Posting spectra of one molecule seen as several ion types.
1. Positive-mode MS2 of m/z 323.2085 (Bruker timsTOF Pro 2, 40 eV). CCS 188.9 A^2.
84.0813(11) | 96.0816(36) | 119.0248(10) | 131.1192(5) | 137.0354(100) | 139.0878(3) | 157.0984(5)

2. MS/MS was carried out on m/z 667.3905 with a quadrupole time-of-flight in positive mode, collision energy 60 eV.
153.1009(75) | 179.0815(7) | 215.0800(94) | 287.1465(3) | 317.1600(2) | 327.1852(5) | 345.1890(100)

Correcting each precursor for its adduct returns 322.2012 from 323.2085 as [M+H]+, 322.2006 from 667.3905 as [2M+Na]+.
1. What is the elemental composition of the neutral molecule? C16H26N4O3
2. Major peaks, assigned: from the [M+H]+ precursor, 157.0984 C7H13N2O2+, 137.0354 C6H5N2O2+, 119.0248 C6H3N2O+, 96.0816 C6H10N+, 84.0813 C5H10N+
3. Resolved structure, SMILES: CC(C)COc1ccc(NC(=O)NCC2(O)CCN(C)C2)cn1
